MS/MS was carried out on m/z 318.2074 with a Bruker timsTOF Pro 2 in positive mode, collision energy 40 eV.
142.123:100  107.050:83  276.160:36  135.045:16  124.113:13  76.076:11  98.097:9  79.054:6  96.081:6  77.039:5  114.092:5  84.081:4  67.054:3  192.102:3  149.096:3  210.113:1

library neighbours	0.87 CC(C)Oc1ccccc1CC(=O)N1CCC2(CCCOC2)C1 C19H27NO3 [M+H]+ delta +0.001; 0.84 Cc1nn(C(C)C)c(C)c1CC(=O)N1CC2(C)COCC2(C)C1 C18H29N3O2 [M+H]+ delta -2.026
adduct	[M+H]+
formula	C19H27NO3
fragments	276.160 C16H22NO3+; 142.123 C8H16NO+; 107.050 C7H7O+
groups	amide; benzene ring
smiles	c1(OC(C)C)ccccc1CC(=O)N1CCCOC2CCCC21
name	1-{octahydro-2H-cyclopenta[b][1,4]oxazepin-5-yl}-2-[2-(propan-2-yloxy)phenyl]ethan-1-one
